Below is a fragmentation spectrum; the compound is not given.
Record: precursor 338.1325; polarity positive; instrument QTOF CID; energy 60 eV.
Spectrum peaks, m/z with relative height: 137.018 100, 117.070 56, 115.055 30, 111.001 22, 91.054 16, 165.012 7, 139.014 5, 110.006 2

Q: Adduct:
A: [M+H]+
Q: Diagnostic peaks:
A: 91.054 = benzyl/tropylium
Q: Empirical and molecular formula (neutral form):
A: C19H19N3OS
Q: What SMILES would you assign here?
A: O=C(Cc1cn2ccsc2n1)N(C1CC1)C1CCc2ccccc21
